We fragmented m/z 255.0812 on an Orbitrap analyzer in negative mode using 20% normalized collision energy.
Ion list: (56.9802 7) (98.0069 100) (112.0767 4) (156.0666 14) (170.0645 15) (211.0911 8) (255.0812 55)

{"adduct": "[M-H]-", "formula": "C11H16N2O3S", "smiles": "Cc1ncc(C(=O)NC(CC(C)C)C(=O)O)s1"}
